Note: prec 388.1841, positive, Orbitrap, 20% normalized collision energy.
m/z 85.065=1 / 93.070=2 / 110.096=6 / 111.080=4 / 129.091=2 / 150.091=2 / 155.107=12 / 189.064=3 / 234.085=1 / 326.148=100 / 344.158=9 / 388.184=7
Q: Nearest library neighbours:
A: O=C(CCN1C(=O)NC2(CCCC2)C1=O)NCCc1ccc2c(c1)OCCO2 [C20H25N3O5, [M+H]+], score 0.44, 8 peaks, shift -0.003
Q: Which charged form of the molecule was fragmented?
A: [M+H]+
Q: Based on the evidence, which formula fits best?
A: C18H24F3N3O3
Q: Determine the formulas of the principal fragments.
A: 344.158 C16H21F3N3O2+, 326.148 C16H19F3N3O+, 155.107 C9H15O2+
Q: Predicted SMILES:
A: CC1(C2CCCN(C(=O)Cn3nc(C(F)(F)F)c4c3CCC4)C2)OCCO1
